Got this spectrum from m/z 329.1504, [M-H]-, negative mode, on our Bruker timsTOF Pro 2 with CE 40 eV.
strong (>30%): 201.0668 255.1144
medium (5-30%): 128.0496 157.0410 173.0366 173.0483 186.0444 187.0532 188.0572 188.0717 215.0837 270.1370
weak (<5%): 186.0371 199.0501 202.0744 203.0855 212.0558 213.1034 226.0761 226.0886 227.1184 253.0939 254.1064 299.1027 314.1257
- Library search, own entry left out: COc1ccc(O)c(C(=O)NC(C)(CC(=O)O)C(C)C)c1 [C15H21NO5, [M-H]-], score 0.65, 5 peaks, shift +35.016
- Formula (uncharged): C18H22N2O4
- Please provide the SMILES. COc1cc2nccc(N3CCCC(CC(=O)O)C3)c2cc1OC
